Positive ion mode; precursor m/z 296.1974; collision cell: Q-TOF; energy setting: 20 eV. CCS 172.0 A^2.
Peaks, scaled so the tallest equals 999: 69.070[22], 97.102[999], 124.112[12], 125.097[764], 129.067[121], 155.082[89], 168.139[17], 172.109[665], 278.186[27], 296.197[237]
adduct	[M+H]+
formula	C15H25N3O3
smiles	COCCc1noc(C(C)NC(=O)CC2CCCCC2)n1
